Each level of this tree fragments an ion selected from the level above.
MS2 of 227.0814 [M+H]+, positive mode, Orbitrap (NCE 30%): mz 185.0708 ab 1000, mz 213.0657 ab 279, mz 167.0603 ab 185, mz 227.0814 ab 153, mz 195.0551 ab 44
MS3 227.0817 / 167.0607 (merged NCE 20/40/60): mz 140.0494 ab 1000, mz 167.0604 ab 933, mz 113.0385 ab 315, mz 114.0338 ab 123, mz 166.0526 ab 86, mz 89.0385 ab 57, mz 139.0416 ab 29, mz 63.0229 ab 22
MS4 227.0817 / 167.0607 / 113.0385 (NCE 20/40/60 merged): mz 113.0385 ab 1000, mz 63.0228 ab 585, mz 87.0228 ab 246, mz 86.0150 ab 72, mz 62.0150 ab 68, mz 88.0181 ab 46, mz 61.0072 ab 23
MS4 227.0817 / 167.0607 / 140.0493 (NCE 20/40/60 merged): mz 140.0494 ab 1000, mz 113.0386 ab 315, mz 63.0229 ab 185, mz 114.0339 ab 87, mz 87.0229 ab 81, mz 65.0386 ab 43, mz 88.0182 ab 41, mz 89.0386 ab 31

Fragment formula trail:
C13H11N2O2+, minus C2H4O2 gives C11H7N2+, minus C2H2N2 gives C9H5+
C13H11N2O2+, minus C2H4O2 gives C11H7N2+, minus CHN gives C10H6N+
Formula: C13H10N2O2
Class: Alkaloids and derivatives > Harmala alkaloids
Smiles: COC(=O)c1nccc2c1[nH]c1ccccc12
Name: Methyl 9H-pyrido(3,4-b)indole-1-carboxylate
